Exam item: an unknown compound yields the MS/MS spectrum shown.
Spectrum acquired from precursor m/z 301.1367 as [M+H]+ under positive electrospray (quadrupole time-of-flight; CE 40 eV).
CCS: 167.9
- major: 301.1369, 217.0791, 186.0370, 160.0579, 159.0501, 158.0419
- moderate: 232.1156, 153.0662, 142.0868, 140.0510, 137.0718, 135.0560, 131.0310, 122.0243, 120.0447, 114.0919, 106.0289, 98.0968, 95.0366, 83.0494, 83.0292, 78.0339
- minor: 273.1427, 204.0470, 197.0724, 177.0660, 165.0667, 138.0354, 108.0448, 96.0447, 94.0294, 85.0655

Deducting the [M+H]+ adduct from the precursor gives 301.1367 - 1.0073 = 300.1294 Da.
10 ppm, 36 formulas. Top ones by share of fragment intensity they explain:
C9H16N8O4 -0.1 ppm, 80%
C14H18F2N2O3 +2.9 ppm, 100%
C7H15F3N8O2 +8.1 ppm, 65%
m/z 140.0510: C7H7FNO+ (C14H18F2N2O3); unassigned (C9H16N8O4).
C14H18F2N2O3 accounts for the largest share of fragment intensity and is selected (+2.9 ppm, RDBE 6).
Consistent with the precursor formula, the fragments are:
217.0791 C9H11F2N2O2+, loss of C5H8O
186.0370 C8H6F2NO2+, loss of C6H13NO
160.0579 C7H8F2NO+, loss of C7H11NO2
159.0501 C7H7F2NO+, loss of C7H12NO2
158.0419 C7H6F2NO+, loss of C7H13NO2
Putative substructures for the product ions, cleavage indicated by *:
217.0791 *N(C)C(=O)c1ccnc(OCC(F)F)c1
186.0370 *C(=O)c1ccnc(OCC(F)F)c1
160.0579 *c1ccnc(OCC(F)F)c1
159.0501 *c1ccnc(OCC(F)F)c1
Pretty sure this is 2-(2,2-difluoroethoxy)-N-methyl-N-{[(2S)-oxolan-2-yl]methyl}pyridine-4-carboxamide, C14H18F2N2O3, SMILES CN(CC1CCCO1)C(=O)c1ccnc(OCC(F)F)c1.
Isomeric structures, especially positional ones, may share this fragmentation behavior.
